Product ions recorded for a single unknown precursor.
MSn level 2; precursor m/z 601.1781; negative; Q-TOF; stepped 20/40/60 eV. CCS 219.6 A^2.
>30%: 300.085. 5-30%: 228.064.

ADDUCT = [2M-H]-
FORMULA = C14H14F3NO3
SMILES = O=C(O)CCNC(=O)C1CC1c1cccc(C(F)(F)F)c1
